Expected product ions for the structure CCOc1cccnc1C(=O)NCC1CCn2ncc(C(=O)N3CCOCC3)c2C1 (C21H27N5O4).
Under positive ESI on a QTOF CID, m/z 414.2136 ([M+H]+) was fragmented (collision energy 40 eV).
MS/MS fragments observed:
# dominant (above 30% of base peak)
161.0719; 179.0821; 255.1252; 283.1559; 309.1358
# intermediate (5-30%)
149.0717; 280.0958; 327.1465
Ion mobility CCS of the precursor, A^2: 192.7
